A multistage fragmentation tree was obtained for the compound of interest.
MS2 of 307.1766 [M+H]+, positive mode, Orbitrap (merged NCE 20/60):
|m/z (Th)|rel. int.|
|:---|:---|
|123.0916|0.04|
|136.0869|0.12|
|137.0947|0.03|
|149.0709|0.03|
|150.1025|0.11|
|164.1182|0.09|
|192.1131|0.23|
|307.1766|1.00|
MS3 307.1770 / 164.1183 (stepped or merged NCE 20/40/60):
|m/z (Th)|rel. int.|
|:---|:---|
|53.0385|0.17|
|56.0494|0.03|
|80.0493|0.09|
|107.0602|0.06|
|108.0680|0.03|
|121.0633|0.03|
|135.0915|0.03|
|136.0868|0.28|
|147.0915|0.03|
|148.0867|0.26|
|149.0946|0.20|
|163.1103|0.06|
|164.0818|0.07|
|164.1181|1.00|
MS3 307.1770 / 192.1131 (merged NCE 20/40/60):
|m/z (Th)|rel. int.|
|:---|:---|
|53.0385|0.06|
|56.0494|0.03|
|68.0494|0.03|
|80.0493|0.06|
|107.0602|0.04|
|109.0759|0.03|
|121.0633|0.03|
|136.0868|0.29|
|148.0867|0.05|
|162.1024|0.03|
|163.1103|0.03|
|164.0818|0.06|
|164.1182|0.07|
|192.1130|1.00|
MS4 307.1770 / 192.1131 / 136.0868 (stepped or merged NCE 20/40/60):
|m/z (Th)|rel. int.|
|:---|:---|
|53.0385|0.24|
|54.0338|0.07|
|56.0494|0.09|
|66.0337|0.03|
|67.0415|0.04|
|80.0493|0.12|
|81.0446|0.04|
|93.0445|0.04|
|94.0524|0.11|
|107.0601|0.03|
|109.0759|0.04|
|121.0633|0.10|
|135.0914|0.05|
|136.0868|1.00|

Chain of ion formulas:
C15H23N4O3+, minus C6H9NO3 gives C9H14N3+
C15H23N4O3+, minus C5H9NO2 gives C10H14N3O+, minus C3H4O gives C7H10N3+
{"formula": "C15H22N4O3", "smiles": "n1cnc(CC)cc1N1CCOC(C(=O)N2CCOCC2)C1", "name": "4-(6-ethylpyrimidin-4-yl)-2-(morpholine-4-carbonyl)morpholine"}
